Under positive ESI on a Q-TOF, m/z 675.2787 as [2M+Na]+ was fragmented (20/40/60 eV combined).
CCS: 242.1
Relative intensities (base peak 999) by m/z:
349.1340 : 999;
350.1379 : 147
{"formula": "C16H20F2N2O3", "rdbe": "7"}
